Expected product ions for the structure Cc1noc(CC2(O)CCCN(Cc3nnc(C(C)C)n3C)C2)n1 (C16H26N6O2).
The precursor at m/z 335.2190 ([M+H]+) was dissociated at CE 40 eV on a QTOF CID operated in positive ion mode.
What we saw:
Intense (over 30%):
112.076 [C6H10NO+],210.124 [C10H16N3O2+]
Moderate (5 to 30%):
96.081 [C6H10N+],122.061 [C7H8NO+],126.103 [C6H12N3+],180.114 [C9H14N3O+],192.114 [C10H14N3O+]
Faint (up to 5%):
110.096 [C7H12N+],111.092 [C6H11N2+],138.102 [C7H12N3+],151.087 [C8H11N2O+],167.082 [C8H11N2O2+]
Collision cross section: 181.0
